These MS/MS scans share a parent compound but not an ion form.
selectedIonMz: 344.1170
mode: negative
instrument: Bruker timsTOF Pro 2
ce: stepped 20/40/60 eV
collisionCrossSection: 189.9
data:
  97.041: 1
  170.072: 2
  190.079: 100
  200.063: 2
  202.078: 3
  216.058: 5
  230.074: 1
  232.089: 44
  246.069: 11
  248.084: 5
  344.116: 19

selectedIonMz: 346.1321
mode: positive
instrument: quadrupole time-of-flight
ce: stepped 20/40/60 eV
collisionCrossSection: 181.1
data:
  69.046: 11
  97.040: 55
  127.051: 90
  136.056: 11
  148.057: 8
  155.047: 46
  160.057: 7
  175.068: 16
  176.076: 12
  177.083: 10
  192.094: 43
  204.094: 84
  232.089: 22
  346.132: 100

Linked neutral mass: 345.1243 from 344.1170 as [M-H]-, 345.1248 from 346.1321 as [M+H]+
Q: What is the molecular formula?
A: C16H16FN5O3
Q: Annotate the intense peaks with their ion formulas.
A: from the [M-H]- precursor, 248.084 C12H11FN3O2-, 246.069 C12H9FN3O2-, 232.089 C12H11FN3O-, 216.058 C11H7FN3O-, 190.079 C10H9FN3-
Q: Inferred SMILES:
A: Cc1ccc(F)c(-c2cc(NC(=O)COCc3nc(C)no3)[nH]n2)c1
